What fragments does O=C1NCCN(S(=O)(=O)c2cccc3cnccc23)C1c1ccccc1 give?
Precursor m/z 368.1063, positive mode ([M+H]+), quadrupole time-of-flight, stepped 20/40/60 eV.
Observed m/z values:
368.107; 100 [C19H18N3O3S+] / 340.112; 21 [C18H18N3O2S+] / 297.070; 8 [C16H13N2O2S+] / 194.028; 19 [C9H8NO2S+] / 175.087; 9 [C10H11N2O+] / 147.092; 9 [C9H11N2+] / 146.060; 35 [C9H8NO+] / 145.053; 6 [C9H7NO+] / 129.058; 93 [C9H7N+] / 128.050; 18 [C9H6N+] / 118.065; 7 [C8H8N+] / 102.047; 5 [C8H6+]
Ion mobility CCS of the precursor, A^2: 182.7
